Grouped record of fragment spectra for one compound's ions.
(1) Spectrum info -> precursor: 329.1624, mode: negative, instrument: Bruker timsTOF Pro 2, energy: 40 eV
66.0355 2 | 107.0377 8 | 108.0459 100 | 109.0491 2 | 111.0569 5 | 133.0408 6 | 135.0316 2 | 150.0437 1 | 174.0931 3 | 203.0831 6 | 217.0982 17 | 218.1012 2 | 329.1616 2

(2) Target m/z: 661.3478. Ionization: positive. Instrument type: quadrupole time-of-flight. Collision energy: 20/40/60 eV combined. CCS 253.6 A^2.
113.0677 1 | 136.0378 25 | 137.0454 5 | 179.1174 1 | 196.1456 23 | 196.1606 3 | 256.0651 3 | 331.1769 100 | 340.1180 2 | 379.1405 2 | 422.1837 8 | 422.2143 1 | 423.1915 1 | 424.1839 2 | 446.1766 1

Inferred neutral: 330.1697 from 329.1624 as [M-H]-; 330.1703 from 661.3478 as [2M+H]+
1. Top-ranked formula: C17H22N4O3
2. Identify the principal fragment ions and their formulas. from the [2M+H]+ precursor, 331.1769 C17H23N4O3+; 196.1456 C10H18N3O+
3. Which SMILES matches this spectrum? CCn1cc(OC2CCCC2NC(=O)c2ccc(O)nc2C)cn1
4. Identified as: N-[(1S,2R)-2-[(1-ethyl-1H-pyrazol-4-yl)oxy]cyclopentyl]-6-hydroxy-2-methylpyridine-3-carboxamide
